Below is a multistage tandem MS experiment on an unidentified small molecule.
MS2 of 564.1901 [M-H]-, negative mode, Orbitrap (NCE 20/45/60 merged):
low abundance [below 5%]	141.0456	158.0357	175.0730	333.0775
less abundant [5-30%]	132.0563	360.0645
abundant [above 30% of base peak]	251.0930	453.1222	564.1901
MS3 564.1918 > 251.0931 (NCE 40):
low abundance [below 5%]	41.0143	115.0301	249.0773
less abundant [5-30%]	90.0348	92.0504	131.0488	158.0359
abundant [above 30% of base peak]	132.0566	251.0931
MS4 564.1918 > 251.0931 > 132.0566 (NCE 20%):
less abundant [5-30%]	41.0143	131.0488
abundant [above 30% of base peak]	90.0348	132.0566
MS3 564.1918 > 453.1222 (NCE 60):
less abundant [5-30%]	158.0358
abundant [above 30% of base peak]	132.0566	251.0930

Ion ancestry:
C31H27ClN7O2- -(C6H9NO)-> C25H18ClN6O-
{"formula": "C31H28ClN7O2", "name": "THZ1", "smiles": "CN(C)CC=CC(=O)Nc1ccc(C(=O)Nc2cccc(Nc3ncc(Cl)c(-c4c[nH]c5ccccc45)n3)c2)cc1"}
